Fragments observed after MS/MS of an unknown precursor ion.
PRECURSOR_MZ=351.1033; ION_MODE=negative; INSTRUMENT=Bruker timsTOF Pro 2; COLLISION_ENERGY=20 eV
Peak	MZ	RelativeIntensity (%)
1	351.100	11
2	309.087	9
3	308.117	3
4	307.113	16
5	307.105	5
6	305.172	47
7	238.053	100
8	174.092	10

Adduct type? [M-H]-. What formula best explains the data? C16H20N2O5S. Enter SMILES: CC(=O)N1CCCc2cc(S(=O)(=O)NC3CC(C(=O)O)C3)ccc21.
